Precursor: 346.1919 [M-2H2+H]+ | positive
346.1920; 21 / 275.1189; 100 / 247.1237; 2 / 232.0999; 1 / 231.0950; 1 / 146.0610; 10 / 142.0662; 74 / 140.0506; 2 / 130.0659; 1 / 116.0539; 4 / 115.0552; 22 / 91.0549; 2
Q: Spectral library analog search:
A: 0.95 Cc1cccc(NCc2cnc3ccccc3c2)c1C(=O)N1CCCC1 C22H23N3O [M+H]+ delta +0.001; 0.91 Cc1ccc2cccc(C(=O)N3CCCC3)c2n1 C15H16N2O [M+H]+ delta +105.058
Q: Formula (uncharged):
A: C19H28FN3O2
Q: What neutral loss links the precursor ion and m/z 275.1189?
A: C4H9N
Q: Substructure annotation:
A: amide, primary amine, tertiary amine, benzene ring, piperidine, morpholine, aryl fluoride
Q: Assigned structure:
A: CC(N)C1CCCN(C(=O)C(c2cccc(F)c2)N2CCOCC2)C1
Q: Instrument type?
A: Bruker timsTOF Pro 2
Q: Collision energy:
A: stepped 20/40/60 eV
Q: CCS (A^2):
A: 184.6
